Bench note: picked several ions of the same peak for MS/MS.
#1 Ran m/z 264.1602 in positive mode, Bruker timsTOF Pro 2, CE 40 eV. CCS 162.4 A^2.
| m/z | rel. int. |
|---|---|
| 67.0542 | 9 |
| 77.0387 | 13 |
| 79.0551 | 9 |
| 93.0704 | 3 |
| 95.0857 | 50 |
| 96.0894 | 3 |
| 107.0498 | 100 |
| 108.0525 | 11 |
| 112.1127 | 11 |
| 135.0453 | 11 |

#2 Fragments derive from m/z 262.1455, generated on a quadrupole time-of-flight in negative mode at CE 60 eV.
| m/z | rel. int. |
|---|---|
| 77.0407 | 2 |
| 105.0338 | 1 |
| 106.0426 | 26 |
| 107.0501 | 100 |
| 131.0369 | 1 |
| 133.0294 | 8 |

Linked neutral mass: 263.1529 from 264.1602 as [M+H]+, 263.1528 from 262.1455 as [M-H]-
FORMULA: C15H21NO3
FRAGMENTS: from the [M-H]- precursor, 133.0294 C8H5O2-, 107.0501 C7H7O-, 106.0426 C7H6O-
SMILES: O=C(Cc1ccccc1O)NCC1CCCCC1O
